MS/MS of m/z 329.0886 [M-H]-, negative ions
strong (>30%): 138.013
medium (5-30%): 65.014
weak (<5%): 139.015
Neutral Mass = 330.0951
Formula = C16H15FN4OS
Fragments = 138.013 C5H4N3S-, 65.014 C3HN2-
Smiles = Cc1nsc(NC(=O)NC2CC(c3ccc(F)cc3)C2)c1C#N
Instrument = Bruker timsTOF Pro 2
Collision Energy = 40 eV
Ccs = 192.4
